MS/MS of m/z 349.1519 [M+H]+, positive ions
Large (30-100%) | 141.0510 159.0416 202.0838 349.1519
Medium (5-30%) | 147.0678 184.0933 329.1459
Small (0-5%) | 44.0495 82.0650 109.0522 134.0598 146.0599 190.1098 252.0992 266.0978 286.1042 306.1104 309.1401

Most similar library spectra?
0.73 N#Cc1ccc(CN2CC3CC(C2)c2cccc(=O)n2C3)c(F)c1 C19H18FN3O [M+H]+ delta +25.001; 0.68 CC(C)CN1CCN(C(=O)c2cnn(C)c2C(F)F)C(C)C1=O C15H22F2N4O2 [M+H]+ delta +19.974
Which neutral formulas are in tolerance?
C19H19F3N2O (-0.9 ppm), C17H24N4S2 (+1.1 ppm), C16H20N4O5 (+3.6 ppm), C14H22F2N4O2S (+4.2 ppm); 33 CHNOPSFCl formulas within 5 ppm
Identify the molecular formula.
C19H19F3N2O
Assign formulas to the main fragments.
329.1459 C19H19F2N2O+; 202.0838 C10H11F3N+; 184.0933 C10H12F2N+; 159.0416 C8H6F3+; 141.0510 C8H7F2+
Predicted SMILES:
O=c1cccc2n1CC1CC2CN(Cc2cccc(C(F)(F)F)c2)C1
Which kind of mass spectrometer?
Orbitrap ID-X
Energy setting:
45% (normalized)
